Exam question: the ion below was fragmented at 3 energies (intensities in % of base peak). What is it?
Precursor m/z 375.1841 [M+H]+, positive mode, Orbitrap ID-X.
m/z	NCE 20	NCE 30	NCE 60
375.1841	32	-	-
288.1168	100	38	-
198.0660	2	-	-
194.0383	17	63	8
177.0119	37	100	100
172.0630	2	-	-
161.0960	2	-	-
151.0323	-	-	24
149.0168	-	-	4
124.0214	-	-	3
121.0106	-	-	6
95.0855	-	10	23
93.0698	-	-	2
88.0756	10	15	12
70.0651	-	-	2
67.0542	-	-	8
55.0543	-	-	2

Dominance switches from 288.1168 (C15H18N3OS+) to 177.0119 (C8H5N2OS+) across the collision energy range.
{"formula": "C19H26N4O2S", "smiles": "CC(NC(=O)c1ccc(-c2ccn[nH]2)s1)C1(N2CCOCC2)CCCC1"}
